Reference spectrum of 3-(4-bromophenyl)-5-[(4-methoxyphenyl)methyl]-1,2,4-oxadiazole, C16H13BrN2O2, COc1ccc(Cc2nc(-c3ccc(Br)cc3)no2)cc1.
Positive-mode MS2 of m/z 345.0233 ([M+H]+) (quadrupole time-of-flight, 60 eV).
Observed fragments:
[77.0396,0.158] [C6H5+];
[78.0473,0.122] [C6H6+];
[91.0551,0.143] [C7H7+];
[106.0420,0.045] [C7H6O+];
[121.0652,1.000] [C8H9O+];
[154.9496,0.068] [C6H4Br+]
